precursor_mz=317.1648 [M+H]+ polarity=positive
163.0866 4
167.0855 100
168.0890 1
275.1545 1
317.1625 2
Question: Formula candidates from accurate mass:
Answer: C21H20N2O (-0.1 ppm), C15H25ClF4 (-1.8 ppm), C8H19F3N8O2 (-2.5 ppm); 17 CHNOPSFCl formulas within 5 ppm
Question: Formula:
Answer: C21H20N2O
Question: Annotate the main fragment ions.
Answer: 167.0855 C13H11+, 163.0866 C9H11N2O+
Question: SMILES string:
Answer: CC(=O)Nc1ccc(NCc2ccc(-c3ccccc3)cc2)cc1
Question: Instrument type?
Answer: Orbitrap ID-X
Question: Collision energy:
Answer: NCE 20
